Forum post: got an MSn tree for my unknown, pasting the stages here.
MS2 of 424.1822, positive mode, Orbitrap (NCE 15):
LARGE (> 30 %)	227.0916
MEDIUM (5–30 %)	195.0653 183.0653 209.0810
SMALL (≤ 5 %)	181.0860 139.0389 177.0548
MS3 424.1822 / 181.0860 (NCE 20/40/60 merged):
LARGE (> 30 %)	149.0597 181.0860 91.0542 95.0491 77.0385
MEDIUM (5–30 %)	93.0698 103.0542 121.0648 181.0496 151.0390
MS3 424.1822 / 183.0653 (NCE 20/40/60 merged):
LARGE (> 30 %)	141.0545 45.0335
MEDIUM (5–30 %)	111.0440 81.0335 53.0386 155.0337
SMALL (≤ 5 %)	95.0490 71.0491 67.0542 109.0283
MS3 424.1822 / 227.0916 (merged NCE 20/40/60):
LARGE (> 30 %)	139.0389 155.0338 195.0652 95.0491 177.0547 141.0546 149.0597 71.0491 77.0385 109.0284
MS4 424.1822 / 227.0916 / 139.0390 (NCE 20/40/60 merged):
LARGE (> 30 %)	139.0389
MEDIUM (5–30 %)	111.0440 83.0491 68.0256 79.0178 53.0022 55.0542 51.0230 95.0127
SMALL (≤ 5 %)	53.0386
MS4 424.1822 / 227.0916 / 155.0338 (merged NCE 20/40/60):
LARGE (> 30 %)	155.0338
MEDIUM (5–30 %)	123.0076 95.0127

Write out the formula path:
C17H30NO11+, minus C7H17NO8 gives C10H13O3+
C17H30NO11+, minus C8H19NO7 gives C9H11O4+
C17H30NO11+, minus C6H15NO6 gives C11H15O5+, minus C4H8O2 gives C7H7O3+
C17H30NO11+, minus C6H15NO6 gives C11H15O5+, minus C4H8O gives C7H7O4+
Precursor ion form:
[M+NH4]+
So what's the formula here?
C17H26O11
Putative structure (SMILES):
COC(=O)C1=COC(OC2OC(CO)C(O)C(O)C2O)C2C(C)OC(O)CC12
What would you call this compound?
Morroniside
